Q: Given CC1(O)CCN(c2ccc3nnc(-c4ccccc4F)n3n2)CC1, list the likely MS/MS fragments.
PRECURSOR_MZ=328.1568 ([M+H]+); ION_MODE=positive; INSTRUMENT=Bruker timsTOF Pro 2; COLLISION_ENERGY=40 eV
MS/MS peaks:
328.157 100 C17H19FN5O+
242.084 79 C12H9FN5+
215.073 37 C11H8FN4+
152.108 12
203.062 10
310.147 9 C17H17FN5+
96.045 8 C5H6NO+
122.041 7
268.100 5 C14H11FN5+
150.079 5
84.081 5 C5H10N+
134.097 3
95.061 3
98.097 3 C6H12N+
214.077 3
175.068 3
207.124 2
93.045 2
240.069 2 C12H7FN5+
Ion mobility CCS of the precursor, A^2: 174.4
